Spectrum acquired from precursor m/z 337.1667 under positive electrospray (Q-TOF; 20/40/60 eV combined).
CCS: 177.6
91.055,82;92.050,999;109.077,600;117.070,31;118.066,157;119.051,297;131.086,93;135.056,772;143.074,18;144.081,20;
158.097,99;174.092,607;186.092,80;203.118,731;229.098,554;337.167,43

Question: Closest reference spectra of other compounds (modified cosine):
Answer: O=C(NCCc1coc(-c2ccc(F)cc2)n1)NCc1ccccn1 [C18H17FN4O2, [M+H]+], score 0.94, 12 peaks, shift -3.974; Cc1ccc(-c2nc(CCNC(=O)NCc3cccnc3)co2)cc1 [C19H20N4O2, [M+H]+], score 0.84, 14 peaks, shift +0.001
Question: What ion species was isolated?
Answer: [M+H]+
Question: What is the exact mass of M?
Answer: 336.1586
Question: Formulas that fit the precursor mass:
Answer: C13H25ClF4N2O (+0.8 ppm), C19H20N4O2 (+2.4 ppm), C11H21F5N4O2 (+2.8 ppm), C15H28O6S (-3.7 ppm), C13H22F2N4O4 (-4.4 ppm); 43 CHNOPSFCl formulas within 10 ppm
Question: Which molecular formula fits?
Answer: C19H20N4O2
Question: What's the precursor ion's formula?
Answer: C19H21N4O2+
Question: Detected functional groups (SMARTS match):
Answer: urea, benzene ring, pyridine
Question: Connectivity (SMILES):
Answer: c1ccc(CNC(=O)NCCc2coc(-c3ccc(C)cc3)n2)nc1
Question: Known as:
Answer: 3-{2-[2-(4-methylphenyl)-1,3-oxazol-4-yl]ethyl}-1-[(pyridin-2-yl)methyl]urea
